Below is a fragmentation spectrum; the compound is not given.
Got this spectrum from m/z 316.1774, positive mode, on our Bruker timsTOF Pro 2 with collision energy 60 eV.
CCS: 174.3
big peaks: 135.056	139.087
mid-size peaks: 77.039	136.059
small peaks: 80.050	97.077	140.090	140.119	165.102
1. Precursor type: [M+H]+
2. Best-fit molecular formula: C16H21N5O2
3. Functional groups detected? amide, piperidine, pyrazole
4. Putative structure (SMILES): C1CC(c2nnc(C)o2)C(C)N(C(=O)c2n[nH]c3c2CCC3)C1
